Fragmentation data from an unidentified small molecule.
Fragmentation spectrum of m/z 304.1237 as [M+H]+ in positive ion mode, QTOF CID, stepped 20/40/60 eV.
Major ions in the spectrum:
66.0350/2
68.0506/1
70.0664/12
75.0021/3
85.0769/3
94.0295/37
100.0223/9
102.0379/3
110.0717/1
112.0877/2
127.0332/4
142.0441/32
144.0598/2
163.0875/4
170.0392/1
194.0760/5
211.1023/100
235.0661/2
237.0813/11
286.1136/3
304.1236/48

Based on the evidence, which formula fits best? C14H17N5OS
Write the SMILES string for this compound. O=C(NC1(CNc2nc(C3CC3)ns2)CC1)c1ccc[nH]1
